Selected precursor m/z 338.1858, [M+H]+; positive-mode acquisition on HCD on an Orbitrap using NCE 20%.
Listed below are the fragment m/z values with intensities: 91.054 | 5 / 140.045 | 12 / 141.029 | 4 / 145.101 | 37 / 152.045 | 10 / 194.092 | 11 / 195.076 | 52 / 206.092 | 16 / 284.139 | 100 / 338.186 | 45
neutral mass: 337.1790
precursor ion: C20H24N3O2+
fragments: 284.139 C16H18N3O2+; 206.092 C10H12N3O2+; 194.092 C9H12N3O2+; 152.045 C6H6N3O2+; 145.101 C11H13+
diagnostic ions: 91.054 = benzyl/tropylium
formula: C20H23N3O2
rdbe: 11
groups: amide; benzene ring; pyrrolidine
smiles: O=C(c1cnc(OCC2CC2)cn1)N1CCCC1Cc1ccccc1
